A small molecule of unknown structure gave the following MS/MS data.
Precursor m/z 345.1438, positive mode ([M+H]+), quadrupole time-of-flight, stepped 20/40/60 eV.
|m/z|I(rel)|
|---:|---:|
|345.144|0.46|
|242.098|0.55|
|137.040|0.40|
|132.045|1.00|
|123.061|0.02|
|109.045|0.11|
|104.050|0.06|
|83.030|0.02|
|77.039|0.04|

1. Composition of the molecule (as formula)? C19H21FN2OS
2. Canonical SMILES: Cc1cccc(C(=O)Nc2ccccc2CN2CCSCC2)c1F
